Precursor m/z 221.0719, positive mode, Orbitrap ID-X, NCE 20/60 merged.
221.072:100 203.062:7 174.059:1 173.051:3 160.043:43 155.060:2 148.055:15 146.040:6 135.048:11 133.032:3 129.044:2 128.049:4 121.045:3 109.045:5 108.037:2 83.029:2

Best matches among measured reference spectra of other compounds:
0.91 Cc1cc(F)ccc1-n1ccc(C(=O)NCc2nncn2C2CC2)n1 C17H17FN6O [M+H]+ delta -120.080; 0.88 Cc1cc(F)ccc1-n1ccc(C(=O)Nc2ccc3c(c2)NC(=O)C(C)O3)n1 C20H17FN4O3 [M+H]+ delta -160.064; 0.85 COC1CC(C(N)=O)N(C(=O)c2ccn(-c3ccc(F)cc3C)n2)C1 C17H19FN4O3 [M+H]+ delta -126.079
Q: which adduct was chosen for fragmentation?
[M+H]+
State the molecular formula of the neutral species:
C11H9FN2O2
Key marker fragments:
109.045 = fluorobenzyl
Functional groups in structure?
carboxylic acid, benzene ring, pyrazole, aryl fluoride
In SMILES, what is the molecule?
Cc1cc(F)ccc1-n1ccc(C(=O)O)n1
